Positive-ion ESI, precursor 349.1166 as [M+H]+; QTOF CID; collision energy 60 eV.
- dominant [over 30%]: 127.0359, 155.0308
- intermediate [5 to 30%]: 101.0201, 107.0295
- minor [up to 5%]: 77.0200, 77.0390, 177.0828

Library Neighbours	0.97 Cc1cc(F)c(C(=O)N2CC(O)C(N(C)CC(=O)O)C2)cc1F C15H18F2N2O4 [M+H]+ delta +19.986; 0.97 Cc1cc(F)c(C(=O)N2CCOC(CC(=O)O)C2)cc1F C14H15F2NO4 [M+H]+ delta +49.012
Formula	C18H15F3N2O2
Fragments	155.0308 C8H5F2O+; 127.0359 C7H5F2+; 107.0295 C7H4F+
Diagnostic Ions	77.0390 = phenyl
Name	5-(2,4-difluoro-5-methylbenzoyl)-8-fluoro-1-methyl-2,3,4,5-tetrahydro-1H-1,5-benzodiazepin-2-one
Smiles	Cc1cc(C(=O)N2CCC(=O)N(C)c3cc(F)ccc32)c(F)cc1F
